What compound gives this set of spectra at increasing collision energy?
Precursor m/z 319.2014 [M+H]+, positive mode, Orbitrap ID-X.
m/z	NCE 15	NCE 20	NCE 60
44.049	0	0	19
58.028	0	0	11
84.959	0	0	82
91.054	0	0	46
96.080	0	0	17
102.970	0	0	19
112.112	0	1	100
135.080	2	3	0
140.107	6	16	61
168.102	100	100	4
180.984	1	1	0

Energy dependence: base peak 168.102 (C9H14NO2+) at low CE -> 112.112 (C7H14N+) at high CE.
Write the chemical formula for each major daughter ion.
168.102 C9H14NO2+; 140.107 C8H14NO+; 112.112 C7H14N+; 96.080 C6H10N+; 91.054 C7H7+; 58.028 C2H4NO+; 44.049 C2H6N+
State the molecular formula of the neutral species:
C18H26N2O3
Report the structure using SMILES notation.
CCOc1ccccc1CNC(=O)CN1CCCCCCC1=O
Proposed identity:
N-[(2-ethoxyphenyl)methyl]-2-(2-oxoazocan-1-yl)acetamide
